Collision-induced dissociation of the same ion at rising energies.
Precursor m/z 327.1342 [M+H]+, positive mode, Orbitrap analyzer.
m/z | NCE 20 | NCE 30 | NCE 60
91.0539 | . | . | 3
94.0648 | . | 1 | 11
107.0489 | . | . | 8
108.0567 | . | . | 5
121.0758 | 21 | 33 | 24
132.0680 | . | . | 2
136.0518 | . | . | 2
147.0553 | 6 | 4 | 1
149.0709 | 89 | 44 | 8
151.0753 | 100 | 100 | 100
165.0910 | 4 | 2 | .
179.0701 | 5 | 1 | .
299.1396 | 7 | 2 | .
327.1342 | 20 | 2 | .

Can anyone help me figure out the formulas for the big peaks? 151.0753 C9H11O2+; 149.0709 C8H9N2O+; 121.0758 C7H9N2+; 94.0648 C6H8N+
Formula: C18H18N2O4
SMILES: COc1ccc(CC(=O)N2CC(=O)Nc3ccccc32)cc1OC
